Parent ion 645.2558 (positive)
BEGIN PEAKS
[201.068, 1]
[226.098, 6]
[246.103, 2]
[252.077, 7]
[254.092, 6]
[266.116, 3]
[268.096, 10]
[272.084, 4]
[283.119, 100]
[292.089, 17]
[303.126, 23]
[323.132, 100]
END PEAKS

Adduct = [2M+H]+
Formula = C15H16F2N4O2
Fragments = 323.132 C15H17F2N4O2+; 303.126 C15H16FN4O2+; 292.089 C14H12F2N3O2+; 283.119 C15H15N4O2+; 272.084 C14H11FN3O2+; 254.092 C14H12N3O2+; 252.077 C14H10N3O2+
Name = 3-(difluoromethyl)-1-methyl-N-[2-methyl-5-(methylcarbamoyl)phenyl]-1H-pyrazole-4-carboxamide
Smiles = CNC(=O)c1ccc(C)c(NC(=O)c2cn(C)nc2C(F)F)c1
Instrument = Bruker timsTOF Pro 2
Collision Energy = stepped 20/40/60 eV
Ccs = 235.8
